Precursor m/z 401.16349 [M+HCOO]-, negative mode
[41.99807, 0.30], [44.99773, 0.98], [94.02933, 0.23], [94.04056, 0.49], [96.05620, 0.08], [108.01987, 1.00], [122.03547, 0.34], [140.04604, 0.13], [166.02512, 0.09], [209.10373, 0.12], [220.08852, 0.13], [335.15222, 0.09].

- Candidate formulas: C21H25ClN2O (-0.7 ppm), C16H22F2N4O3 (-2.0 ppm), C11H20N10O4 (-4.5 ppm); 30 CHNOPSFCl formulas within 5 ppm
- Elemental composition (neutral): C16H22F2N4O3
- Annotate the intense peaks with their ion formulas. 335.15222 C16H20FN4O3-, 209.10373 C9H13N4O2-, 122.03547 C5H4N3O-, 108.01987 C4H2N3O-, 96.05620 C4H6N3-, 94.04056 C4H4N3-, 94.02933 C5H4NO-, 41.99807 CNO-
- Inferred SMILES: O=C(Nc1ccn(CC(=O)N2CCOCC2)n1)C1CCC(F)(F)CC1
- MS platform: Orbitrap ID-X
- CE: 60% (normalized)
